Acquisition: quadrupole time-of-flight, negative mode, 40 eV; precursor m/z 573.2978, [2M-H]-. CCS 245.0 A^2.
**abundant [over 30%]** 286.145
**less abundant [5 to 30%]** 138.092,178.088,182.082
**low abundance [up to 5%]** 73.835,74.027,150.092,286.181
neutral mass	287.1521
formula	C17H21NO3
smiles	C(C(=O)O)N(CCc1ccccc1)C(=O)C1CC=CCC1
